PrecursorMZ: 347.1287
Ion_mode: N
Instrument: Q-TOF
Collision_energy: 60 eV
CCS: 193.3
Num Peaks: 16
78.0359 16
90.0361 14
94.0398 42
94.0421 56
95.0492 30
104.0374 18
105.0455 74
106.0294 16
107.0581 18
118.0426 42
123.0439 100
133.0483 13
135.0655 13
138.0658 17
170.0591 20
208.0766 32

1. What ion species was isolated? [M-H]-
2. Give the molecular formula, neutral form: C17H21ClN4O2
3. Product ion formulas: 105.0455 C6H5N2-; 104.0374 C6H4N2-; 94.0398 C4H4N3-
4. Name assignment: 4-[(3S,4S)-1-[3-chloro-4-(propan-2-yl)benzoyl]-4-methoxypyrrolidin-3-yl]-1H-1,2,3-triazole
5. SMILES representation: COC1CN(C(=O)c2ccc(C(C)C)c(Cl)c2)CC1c1c[nH]nn1
